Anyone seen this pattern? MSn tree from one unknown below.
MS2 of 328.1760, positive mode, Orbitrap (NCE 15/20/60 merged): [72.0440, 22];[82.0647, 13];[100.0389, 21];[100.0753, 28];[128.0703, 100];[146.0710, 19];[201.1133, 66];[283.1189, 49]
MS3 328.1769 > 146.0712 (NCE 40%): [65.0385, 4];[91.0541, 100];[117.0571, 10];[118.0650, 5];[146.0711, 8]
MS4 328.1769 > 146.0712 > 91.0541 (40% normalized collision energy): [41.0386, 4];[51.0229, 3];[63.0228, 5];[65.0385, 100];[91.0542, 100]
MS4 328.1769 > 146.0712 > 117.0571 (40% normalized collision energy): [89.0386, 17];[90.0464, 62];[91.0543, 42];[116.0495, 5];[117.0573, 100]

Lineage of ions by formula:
C17H22N5O2+ -(C9H14N2O2)-> C8H8N3+ -(CHN3)-> C7H7+
C17H22N5O2+ -(C9H14N2O2)-> C8H8N3+ -(HN2)-> C8H7N+
1. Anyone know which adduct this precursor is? [M+H]+
2. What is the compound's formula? C17H21N5O2
3. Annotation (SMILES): CCNC(=O)CCC(=O)N1CC(n2cc(-c3ccccc3)nn2)C1
